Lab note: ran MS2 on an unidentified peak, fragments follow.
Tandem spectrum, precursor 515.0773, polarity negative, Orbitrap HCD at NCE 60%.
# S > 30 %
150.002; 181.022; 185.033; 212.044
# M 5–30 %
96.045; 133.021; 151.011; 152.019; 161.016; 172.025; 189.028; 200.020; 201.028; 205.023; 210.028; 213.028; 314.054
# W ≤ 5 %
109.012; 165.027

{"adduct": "[M+Cl]-", "formula": "C21H19F3N4O4S", "smiles": "Cc1cc(CSc2ccccc2C(=O)NCCNc2ccc(C(F)(F)F)cc2[N+](=O)[O-])on1"}
